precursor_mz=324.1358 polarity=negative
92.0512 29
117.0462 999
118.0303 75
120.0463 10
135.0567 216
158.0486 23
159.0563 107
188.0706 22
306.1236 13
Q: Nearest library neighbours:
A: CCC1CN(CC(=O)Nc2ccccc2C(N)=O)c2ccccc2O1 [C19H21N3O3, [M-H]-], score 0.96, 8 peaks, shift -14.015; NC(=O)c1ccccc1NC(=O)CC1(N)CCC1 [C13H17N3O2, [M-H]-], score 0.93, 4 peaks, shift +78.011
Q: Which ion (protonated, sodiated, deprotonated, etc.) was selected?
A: [M-H]-
Q: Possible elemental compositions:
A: C18H19N3O3 (+1.3 ppm), C13H22F3N3OS (-1.5 ppm), C16H21F2N3S (+2.0 ppm), C8H20ClF4N7 (+8.0 ppm), C11H24N3O6P (+8.6 ppm); 38 CHNOPSFCl formulas within 10 ppm
Q: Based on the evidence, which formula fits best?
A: C18H19N3O3
Q: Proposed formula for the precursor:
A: C18H18N3O3-
Q: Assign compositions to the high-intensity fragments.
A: 159.0563 C9H7N2O-, 135.0567 C7H7N2O-, 118.0303 C7H4NO-, 117.0462 C7H5N2-
Q: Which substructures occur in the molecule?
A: amide; aniline nitrogen; benzene ring
Q: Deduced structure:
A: CC1CN(CC(=O)Nc2ccccc2C(N)=O)c2ccccc2O1
Q: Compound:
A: 2-[2-(2-methyl-3,4-dihydro-2H-1,4-benzoxazin-4-yl)acetamido]benzamide
Q: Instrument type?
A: Bruker timsTOF Pro 2
Q: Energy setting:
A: 40 eV
Q: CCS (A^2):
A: 179.2
